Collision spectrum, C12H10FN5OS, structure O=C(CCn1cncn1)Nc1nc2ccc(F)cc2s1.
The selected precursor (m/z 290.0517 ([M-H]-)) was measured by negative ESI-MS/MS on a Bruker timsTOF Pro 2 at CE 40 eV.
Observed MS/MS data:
above 30% of base peak: 68.0266 [C2H2N3-],167.0087 [C7H4FN2S-]
5-30%: 166.0003 [C7H3FN2S-],221.0187 [C10H6FN2OS-]
below 5%: 147.0020 [C7H3N2S-]
Ion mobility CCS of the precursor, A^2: 163.1
